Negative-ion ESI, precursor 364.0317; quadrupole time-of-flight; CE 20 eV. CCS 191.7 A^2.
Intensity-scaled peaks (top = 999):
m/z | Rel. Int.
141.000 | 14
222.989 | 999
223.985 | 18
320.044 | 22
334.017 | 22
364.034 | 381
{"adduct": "[M-H]-", "formula": "C16H15NO5S2", "smiles": "O=C(O)C1CCN(C(=O)c2ccc(S(=O)(=O)c3ccccc3)s2)C1"}
